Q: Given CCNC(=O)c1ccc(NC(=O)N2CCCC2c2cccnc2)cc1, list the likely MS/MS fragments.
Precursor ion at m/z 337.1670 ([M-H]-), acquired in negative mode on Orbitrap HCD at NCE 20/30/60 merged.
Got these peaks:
High: 189.0668 [C10H9N2O2-] 337.1669 [C19H21N4O2-]
Mid: 41.9981 [CNO-] 92.0500 [C6H6N-] 118.0294 [C7H4NO-] 145.0766 [C9H9N2-] 147.0926 [C9H11N2-]
